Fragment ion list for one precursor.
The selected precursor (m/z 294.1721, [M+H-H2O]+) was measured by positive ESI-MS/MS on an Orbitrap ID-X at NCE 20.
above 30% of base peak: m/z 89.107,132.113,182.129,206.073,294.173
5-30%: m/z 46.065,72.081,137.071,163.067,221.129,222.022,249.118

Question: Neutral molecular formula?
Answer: C17H21N5O
Question: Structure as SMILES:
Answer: OC1CC(Cn2cccn2)CC1NCc1cccc2cn[nH]c12
